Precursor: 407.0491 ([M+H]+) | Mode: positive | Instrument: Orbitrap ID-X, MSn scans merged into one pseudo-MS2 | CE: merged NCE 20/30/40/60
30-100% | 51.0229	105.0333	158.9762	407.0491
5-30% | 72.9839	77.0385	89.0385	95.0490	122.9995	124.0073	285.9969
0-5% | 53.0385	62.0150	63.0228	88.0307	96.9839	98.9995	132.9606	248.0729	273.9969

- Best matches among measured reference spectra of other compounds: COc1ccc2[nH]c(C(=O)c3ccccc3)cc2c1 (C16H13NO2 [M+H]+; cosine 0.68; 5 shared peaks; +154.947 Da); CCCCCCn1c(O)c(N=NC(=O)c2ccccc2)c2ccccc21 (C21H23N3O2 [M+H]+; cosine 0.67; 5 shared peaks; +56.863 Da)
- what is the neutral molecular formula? C18H16Cl2N4OS
- Exercise: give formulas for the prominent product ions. 158.9762 C7H5Cl2+, 105.0333 C7H5O+, 77.0385 C6H5+
- Structure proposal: S(Cc1ccc(Cl)c(Cl)c1)c1nnc(CNC(=O)c2ccccc2)n1C
